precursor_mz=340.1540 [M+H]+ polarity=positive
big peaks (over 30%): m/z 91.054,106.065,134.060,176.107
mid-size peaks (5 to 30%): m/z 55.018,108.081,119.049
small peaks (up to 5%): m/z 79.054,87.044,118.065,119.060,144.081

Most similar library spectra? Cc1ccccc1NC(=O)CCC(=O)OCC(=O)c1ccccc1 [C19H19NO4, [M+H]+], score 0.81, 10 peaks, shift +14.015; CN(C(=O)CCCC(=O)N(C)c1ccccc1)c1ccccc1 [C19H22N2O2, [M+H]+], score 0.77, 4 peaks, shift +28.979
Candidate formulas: C20H21NO4 (-1.0 ppm), C11H23FN5O4P (-1.3 ppm), C15H22ClN5O2 (+1.5 ppm), C15H21F4NO3 (+2.9 ppm); 26 CHNOPSFCl formulas within 5 ppm
Based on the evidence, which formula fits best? C20H21NO4
Determine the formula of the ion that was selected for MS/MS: C20H22NO4+
Identify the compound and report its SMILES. Cc1ccc(NC(=O)CCCC(=O)OCC(=O)c2ccccc2)cc1
Exam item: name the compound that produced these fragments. 2-Oxo-2-phenylethyl 5-oxo-5-(4-toluidino)pentanoate
Instrument: Orbitrap ID-X
Collision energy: 60% (normalized)
